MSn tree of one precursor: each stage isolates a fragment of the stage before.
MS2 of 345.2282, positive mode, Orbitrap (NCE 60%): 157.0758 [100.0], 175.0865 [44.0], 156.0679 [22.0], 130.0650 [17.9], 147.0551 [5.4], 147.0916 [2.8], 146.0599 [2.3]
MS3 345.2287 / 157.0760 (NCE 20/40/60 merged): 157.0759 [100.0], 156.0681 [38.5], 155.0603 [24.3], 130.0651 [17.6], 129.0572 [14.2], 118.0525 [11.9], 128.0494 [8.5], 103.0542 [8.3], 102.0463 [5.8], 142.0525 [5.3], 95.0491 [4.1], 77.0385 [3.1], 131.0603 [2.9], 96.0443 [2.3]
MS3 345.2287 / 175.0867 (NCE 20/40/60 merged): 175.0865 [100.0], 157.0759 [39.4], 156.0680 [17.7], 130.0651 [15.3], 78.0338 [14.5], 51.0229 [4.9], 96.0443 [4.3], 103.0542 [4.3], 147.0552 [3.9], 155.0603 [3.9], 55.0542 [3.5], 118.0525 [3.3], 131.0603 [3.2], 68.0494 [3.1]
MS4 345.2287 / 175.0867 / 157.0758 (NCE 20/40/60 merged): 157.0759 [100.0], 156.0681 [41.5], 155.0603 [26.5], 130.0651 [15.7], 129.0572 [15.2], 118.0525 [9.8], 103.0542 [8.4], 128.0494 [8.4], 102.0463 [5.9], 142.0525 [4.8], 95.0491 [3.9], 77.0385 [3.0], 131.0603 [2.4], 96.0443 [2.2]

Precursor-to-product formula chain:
C19H29N4O2+, minus C9H20N2O2 gives C10H9N2+
C19H29N4O2+, minus C9H18N2O gives C10H11N2O+, minus H2O gives C10H9N2+
{"adduct": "[M+H]+", "formula": "C19H28N4O2", "smiles": "CC(C)C(=O)NC1CCCN(C(=O)c2cccnc2N2CCCC2)C1"}
